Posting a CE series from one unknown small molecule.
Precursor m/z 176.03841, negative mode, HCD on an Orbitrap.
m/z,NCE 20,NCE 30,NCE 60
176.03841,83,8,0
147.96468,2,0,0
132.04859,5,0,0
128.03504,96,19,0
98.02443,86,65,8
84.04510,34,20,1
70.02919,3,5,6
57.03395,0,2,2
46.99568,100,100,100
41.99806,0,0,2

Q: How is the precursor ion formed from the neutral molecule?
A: [M-H]-
Q: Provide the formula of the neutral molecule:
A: C6H11NO3S
Q: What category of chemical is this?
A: Carboxylic acids and derivatives
Q: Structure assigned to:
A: N-formyl-L-methionine
Q: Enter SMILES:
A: CSCCC(NC=O)C(=O)O
